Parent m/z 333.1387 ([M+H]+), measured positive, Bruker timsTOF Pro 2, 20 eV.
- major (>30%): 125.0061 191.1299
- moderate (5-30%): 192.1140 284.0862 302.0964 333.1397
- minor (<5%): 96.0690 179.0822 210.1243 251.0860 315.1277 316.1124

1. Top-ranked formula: C16H20N4O2S
2. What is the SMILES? Cc1sccc1C(=O)NC1CCC(=O)N(C)C1c1ccnn1C
3. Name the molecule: 2-methyl-N-[(2R,3R)-1-methyl-2-(1-methyl-1H-pyrazol-5-yl)-6-oxopiperidin-3-yl]thiophene-3-carboxamide
